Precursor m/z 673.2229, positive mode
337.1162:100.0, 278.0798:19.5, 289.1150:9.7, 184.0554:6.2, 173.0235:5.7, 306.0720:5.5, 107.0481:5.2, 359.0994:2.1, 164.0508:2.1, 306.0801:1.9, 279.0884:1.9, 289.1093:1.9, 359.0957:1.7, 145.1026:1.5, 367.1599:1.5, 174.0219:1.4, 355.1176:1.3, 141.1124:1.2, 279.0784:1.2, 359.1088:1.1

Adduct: [2M+H]+
Formula: C17H15F3N2O2
Precursor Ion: C34H31F6N4O4+
Smiles: CNC(=O)Cc1ccc(NC(=O)c2ccc(C(F)(F)F)cc2)cc1
Instrument: Bruker timsTOF Pro 2
Collision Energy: stepped 20/40/60 eV
Ccs: 248.9
